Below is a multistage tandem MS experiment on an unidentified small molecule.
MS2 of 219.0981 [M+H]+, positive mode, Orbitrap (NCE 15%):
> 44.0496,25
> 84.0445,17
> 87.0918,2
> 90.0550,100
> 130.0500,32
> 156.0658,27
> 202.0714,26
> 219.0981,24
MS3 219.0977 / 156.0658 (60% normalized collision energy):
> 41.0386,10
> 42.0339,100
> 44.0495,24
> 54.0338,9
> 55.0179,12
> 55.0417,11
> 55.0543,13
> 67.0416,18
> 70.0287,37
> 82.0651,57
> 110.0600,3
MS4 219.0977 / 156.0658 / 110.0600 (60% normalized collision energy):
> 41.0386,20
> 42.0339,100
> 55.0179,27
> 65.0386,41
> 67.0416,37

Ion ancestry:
C8H15N2O5+, minus CH5NO2 gives C7H10NO3+, minus CH2O2 gives C6H8NO+
{"formula": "C8H14N2O5", "class": "Amino acids, peptides, and analogues", "smiles": "CC(NC(=O)CCC(N)C(=O)O)C(=O)O", "name": "Gamma-Glutamylalanine"}
